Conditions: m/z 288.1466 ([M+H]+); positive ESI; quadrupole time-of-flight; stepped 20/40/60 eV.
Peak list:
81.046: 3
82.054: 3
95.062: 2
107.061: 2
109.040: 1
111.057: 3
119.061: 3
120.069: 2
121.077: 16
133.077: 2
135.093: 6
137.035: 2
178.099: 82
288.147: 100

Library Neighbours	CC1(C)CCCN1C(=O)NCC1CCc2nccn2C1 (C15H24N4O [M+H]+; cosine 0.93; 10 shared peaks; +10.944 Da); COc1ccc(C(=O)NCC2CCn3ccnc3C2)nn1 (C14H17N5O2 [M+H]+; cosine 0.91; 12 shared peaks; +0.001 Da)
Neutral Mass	287.1382
Candidate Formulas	C9H20F3N5S (+0.6 ppm), C14H17N5O2 (+3.8 ppm), C9H17F4N5O (+8.4 ppm); 19 CHNOPSFCl formulas within 10 ppm
Formula	C14H17N5O2
Fragments	178.099 C9H12N3O+; 135.093 C8H11N2+; 121.077 C7H9N2+; 82.054 C4H6N2+; 81.046 C4H5N2+
Smiles	COc1ccc(C(=O)NCC2CCc3nccn3C2)nn1
